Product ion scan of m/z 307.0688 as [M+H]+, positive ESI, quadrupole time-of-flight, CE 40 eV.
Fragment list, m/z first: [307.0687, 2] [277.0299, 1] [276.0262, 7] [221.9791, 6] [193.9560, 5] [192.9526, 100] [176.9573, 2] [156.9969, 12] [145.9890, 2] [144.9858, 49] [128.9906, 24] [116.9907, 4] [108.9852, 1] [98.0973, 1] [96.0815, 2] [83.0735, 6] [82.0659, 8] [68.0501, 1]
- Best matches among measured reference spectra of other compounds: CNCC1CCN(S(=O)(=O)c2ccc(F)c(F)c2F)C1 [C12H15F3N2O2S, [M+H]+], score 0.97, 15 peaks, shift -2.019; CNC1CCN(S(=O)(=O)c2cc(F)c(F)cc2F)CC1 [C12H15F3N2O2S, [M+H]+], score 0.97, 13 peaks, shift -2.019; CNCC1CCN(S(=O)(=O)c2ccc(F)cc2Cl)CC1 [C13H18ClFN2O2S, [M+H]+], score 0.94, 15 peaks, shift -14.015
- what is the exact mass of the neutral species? 306.0605
- Formula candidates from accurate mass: C10H15FN4O2S2 (-1.7 ppm), C7H13F3N4O4S (+1.8 ppm), C12H16ClFN2O2S (+3.3 ppm), C14H14ClF3O2 (-6.3 ppm); 77 CHNOPSFCl formulas within 10 ppm
- Molecular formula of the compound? C12H16ClFN2O2S
- What's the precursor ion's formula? C12H17ClFN2O2S+
- Notes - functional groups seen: secondary amine; sulfonamide; benzene ring; pyrrolidine; aryl fluoride; aryl chloride
- SMILES: c1(Cl)ccc(S(=O)(=O)N2CCC(CNC)C2)c(F)c1
